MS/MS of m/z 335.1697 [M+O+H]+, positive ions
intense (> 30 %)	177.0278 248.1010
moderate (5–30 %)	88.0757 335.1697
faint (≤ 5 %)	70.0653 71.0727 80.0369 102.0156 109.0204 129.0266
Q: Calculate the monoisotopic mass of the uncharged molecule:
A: 318.1667
Q: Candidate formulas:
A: C16H25ClF2N2 (+0.2 ppm), C14H21F3N4O (+2.4 ppm), C12H18N10O (+3.2 ppm), C8H24ClFN8O2 (-6.2 ppm); 26 CHNOPSFCl formulas within 10 ppm
Q: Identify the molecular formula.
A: C14H21F3N4O
Q: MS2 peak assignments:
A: 248.1010 C10H13F3N3O+, 177.0278 C6H4F3N2O+, 70.0653 C4H8N+
Q: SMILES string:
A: Cn1nc(C(F)(F)F)cc1C(=O)NCC(C)(C)N1CCCC1
Q: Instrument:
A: Bruker timsTOF Pro 2
Q: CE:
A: 20/40/60 eV combined
Q: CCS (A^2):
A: 178.2
